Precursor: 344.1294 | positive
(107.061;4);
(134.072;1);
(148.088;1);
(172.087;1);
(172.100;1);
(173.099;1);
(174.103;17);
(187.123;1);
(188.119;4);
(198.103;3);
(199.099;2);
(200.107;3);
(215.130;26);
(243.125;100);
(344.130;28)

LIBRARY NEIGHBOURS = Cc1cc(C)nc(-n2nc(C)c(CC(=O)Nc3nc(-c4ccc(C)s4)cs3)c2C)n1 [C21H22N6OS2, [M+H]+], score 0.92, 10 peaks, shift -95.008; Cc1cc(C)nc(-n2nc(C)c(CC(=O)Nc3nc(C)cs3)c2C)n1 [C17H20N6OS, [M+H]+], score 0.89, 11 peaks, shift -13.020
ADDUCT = [M+H]+
FORMULA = C15H17N7OS
SMILES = Cc1cc(C)nc(-n2nc(C)c(CC(=O)Nc3nncs3)c2C)n1
NAME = 2-[1-(4,6-dimethylpyrimidin-2-yl)-3,5-dimethyl-1H-pyrazol-4-yl]-N-(1,3,4-thiadiazol-2-yl)acetamide
INSTRUMENT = Bruker timsTOF Pro 2
COLLISION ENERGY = 20/40/60 eV combined
CCS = 185.6
